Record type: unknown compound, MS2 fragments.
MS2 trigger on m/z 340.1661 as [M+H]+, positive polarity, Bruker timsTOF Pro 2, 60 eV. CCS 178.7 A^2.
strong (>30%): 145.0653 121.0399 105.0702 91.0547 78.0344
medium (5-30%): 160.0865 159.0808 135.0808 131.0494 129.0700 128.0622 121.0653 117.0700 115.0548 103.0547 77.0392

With [M+H]+ as the ion type, we get M = 340.1661 - 1.0073 = 339.1588.
Within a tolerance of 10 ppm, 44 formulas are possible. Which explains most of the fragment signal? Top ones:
C12H21N9OS -0.5 ppm, 100%
C19H21N3O3 +1.6 ppm, 100%
C16H22FN3O4 -1.8 ppm, 100%
C14H22ClN7O +4.1 ppm, 100%
Fragment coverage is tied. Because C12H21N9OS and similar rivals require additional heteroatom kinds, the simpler C19H21N3O3 is chosen (+1.6 ppm; RDBE 11).
With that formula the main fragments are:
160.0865 C9H10N3+, loss of C10H12O3
145.0653 C10H9O+, loss of C9H13N3O2
121.0399 C6H5N2O+, loss of C13H17NO2
117.0700 C9H9+, loss of C10H13N3O3
115.0548 C9H7+, loss of C10H15N3O3
105.0702 C8H9+, loss of C11H13N3O3
103.0547 C8H7+, loss of C11H15N3O3
91.0547 C7H7+, loss of C12H15N3O3; benzyl/tropylium
78.0344 C5H4N+, loss of C14H18N2O3
Cleavage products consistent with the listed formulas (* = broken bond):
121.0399 *c1ccc(C(N)=O)cn1
78.0344 *c1ccc(*)nc1
Structure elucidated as COc1ccc2c(c1)C(C)CN(C(=O)c1ccc(C(N)=O)cn1)CC2; its formula is C19H21N3O3.
